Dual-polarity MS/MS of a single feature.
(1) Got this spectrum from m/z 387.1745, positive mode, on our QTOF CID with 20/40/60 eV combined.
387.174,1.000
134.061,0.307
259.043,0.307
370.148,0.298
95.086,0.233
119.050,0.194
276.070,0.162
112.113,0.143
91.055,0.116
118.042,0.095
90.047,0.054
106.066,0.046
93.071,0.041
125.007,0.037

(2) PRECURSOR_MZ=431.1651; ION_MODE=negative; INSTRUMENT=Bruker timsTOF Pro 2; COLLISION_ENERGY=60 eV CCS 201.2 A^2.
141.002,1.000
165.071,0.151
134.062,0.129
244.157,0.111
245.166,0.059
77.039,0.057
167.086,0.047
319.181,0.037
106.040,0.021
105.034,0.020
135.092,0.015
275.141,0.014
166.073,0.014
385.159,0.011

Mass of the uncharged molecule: 386.1672 from 387.1745 as [M+H]+, 386.1669 from 431.1651 as [M+HCOO]-.
State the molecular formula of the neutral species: C21H26N2O3S
Can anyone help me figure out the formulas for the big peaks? from the [M+HCOO]- precursor, 245.166 C15H21N2O-, 141.002 C6H5O2S-, 134.062 C8H8NO-, 77.039 C6H5-
Which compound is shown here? 3-[(benzenesulfonyl)methyl]-N-[(1r,4r)-4-(aminomethyl)cyclohexyl]benzamide
Structure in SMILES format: C1CC(CN)CCC1NC(=O)c1cccc(CS(=O)(=O)c2ccccc2)c1
